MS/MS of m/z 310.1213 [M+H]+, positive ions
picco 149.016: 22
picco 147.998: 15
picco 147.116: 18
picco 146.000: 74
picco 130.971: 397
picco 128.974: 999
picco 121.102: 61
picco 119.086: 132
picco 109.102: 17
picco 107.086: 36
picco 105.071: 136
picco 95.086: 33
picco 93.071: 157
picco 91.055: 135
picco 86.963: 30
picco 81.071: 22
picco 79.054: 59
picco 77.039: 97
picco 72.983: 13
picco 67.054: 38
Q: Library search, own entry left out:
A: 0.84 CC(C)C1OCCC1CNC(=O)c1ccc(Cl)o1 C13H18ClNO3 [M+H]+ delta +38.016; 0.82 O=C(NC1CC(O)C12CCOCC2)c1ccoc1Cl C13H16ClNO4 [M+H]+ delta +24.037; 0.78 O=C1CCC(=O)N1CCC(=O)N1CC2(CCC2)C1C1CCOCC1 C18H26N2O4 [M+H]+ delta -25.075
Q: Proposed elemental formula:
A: C16H20ClNO3
Q: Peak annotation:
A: 128.974 C5H2ClO2+; 105.071 C8H9+; 93.071 C7H9+
Q: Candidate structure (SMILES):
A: O=C(c1ccoc1Cl)N1CC2(CCC2)C1C1CCOCC1
Q: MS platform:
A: Bruker timsTOF Pro 2
Q: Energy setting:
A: 40 eV
Q: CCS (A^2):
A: 169.6
